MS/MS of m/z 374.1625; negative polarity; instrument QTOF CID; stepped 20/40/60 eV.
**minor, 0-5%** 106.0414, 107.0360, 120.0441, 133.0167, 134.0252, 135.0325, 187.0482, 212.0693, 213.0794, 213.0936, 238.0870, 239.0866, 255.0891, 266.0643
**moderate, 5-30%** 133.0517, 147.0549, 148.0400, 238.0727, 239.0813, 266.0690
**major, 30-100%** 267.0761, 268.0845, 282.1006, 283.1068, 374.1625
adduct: [M-H]-
formula: C21H21N5O2
smiles: COc1cc(CNc2cc(C)nc3ncnn23)ccc1OCc1ccccc1
